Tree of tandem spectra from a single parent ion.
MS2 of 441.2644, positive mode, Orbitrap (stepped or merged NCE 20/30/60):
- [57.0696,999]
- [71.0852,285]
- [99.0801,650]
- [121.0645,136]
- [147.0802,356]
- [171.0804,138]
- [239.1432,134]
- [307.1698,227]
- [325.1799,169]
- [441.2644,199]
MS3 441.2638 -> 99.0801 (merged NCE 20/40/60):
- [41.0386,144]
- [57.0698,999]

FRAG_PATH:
C27H37O5+ -(C21H26O4)-> C6H11O+
adduct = [M+H-H2O]+
formula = C27H38O6
class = Steroids and steroid derivatives / Pregnane steroids
name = prednisolone tebutate
smiles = CC(C)(C)CC(=O)OCC(=O)C1(O)CCC2C3CCC4=CC(=O)C=CC4(C)C3C(O)CC21C
